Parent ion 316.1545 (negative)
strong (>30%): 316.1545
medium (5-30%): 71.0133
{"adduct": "[M-H]-", "candidate_formulas": "C8H25Cl2N9 (+2.5 ppm), C18H23NO4 (-2.9 ppm), C9H25FN5O4P (-3.3 ppm); 13 CHNOPSFCl formulas within 5 ppm", "formula": "C18H23NO4", "smiles": "O=C(O)C1CC(C2CCN(C(=O)OCc3ccccc3)CC2)C1", "instrument": "Orbitrap ID-X", "collision_energy": "NCE 45%"}
